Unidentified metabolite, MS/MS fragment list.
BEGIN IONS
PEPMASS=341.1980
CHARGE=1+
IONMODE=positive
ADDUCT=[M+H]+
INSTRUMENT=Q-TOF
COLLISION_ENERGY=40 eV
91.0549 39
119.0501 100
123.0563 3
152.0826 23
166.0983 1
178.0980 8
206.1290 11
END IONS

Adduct [M+H]+ -> M = 341.1980 - 1.0073 = 340.1907 Da
Of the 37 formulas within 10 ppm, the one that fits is C19H24N4O2 (+2.3 ppm, RDBE 10).
MS2 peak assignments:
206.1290 C11H16N3O+, loss of C8H9NO
178.0980 C9H12N3O+, loss of C10H13NO
152.0826 C7H10N3O+, loss of C12H15NO
119.0501 C8H7O+, loss of C11H18N4O
91.0549 C7H7+, loss of C12H18N4O2
Bond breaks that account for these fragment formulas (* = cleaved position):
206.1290 *C1CCN(c2nc(C)cc(OC)n2)CC1
119.0501 *C(=O)c1ccccc1C
91.0549 *c1ccccc1C
Output: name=N-[1-(4-methoxy-6-methylpyrimidin-2-yl)piperidin-4-yl]-2-methylbenzamide; formula=C19H24N4O2; smiles=COc1cc(C)nc(N2CCC(NC(=O)c3ccccc3C)CC2)n1
